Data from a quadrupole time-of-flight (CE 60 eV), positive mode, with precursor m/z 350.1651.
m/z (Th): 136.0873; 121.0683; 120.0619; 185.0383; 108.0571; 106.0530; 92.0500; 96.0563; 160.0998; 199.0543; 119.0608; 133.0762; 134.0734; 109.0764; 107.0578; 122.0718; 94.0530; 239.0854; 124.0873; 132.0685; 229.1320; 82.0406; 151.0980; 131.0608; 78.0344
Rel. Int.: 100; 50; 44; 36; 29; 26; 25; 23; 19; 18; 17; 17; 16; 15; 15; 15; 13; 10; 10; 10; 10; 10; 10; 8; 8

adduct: [M+H]+
neutral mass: 349.1572
formula: C16H23N5O2S
fragments: 136.0873 C7H10N3+; 108.0571 C5H6N3+; 106.0530 C6H6N2+
groups: sulfone; pyridine; piperidine
smiles: CC(C)n1cnnc1C1CCCN(c2ccc(S(C)(=O)=O)cn2)C1
